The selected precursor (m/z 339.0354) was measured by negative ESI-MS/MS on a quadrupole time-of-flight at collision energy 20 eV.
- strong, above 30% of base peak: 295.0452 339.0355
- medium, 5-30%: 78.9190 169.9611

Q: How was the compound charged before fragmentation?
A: [M-H]-
Q: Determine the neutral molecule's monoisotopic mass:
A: 340.0423
Q: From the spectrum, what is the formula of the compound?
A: C14H17BrN2O3
Q: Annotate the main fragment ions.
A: 295.0452 C13H16BrN2O-; 169.9611 C6H5BrN-; 78.9190 Br-
Q: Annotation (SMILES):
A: c1(Br)cncc(C(=O)N2CCCCC2CC(=O)O)c1C
